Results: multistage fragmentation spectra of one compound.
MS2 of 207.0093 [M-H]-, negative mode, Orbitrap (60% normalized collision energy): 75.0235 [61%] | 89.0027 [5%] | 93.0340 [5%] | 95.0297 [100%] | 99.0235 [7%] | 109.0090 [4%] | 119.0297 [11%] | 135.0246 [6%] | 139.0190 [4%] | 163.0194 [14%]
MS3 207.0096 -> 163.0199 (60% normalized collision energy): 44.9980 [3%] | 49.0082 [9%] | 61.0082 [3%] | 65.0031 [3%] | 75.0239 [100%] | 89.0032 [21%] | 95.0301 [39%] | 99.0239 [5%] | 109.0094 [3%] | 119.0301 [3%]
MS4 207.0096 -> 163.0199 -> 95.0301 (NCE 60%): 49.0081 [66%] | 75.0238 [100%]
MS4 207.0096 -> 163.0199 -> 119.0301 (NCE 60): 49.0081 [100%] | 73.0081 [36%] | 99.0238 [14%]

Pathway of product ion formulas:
C10H4FO4- -(CO2)-> C9H4FO2- -(CO2)-> C8H4F-
1. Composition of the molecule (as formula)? C10H5FO4
2. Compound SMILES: O=C(O)c1cc(=O)c2ccc(F)cc2o1
